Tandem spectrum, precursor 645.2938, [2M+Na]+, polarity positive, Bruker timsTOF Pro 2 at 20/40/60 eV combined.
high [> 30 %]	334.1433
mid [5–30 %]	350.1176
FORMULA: C16H22FNO4
PRECURSOR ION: C32H44F2N2NaO8+
